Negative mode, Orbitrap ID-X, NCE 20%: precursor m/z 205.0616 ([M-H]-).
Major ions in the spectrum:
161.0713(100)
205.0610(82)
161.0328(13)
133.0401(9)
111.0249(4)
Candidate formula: C10H10N2O3
Annotated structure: CCn1c(=O)[nH]c2ccc(C(=O)O)cc21
